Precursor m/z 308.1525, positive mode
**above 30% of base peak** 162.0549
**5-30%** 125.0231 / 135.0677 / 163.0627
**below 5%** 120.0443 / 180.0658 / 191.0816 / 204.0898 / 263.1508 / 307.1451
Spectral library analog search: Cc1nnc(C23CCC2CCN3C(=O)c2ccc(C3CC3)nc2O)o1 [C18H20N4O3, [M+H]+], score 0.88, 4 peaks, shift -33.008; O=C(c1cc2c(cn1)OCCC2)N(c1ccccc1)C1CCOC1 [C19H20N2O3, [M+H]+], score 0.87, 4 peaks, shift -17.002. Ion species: [M]+. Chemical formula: C19H20N2O2. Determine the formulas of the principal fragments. 163.0627 C9H9NO2+; 162.0549 C9H8NO2+; 135.0677 C8H9NO+. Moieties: amide, aniline nitrogen, benzene ring, pyrrolidine. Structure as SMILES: O=C(c1cccc2c1OCCN2)N1CCC(c2ccccc2)C1. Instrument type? Orbitrap ID-X. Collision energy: NCE 30%.
